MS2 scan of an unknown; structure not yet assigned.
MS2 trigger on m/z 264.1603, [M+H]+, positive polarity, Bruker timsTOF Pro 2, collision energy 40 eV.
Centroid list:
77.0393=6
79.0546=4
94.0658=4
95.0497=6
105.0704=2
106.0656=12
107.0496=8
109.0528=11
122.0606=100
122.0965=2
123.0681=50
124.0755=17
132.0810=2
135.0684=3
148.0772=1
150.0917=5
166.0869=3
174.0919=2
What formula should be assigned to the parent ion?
C15H22NO3+
Telltale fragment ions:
77.0393 = phenyl
What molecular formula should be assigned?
C15H21NO3
Tentative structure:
c1(NC(=O)CC2CCC2)ccc(OCCO)c(C)c1
